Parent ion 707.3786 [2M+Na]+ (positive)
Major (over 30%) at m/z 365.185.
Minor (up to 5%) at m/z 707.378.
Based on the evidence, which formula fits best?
C20H26N2O3
Fragment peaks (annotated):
365.185 C20H26N2NaO3+
Which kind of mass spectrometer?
Bruker timsTOF Pro 2
Which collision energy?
20 eV
CCS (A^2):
273.3
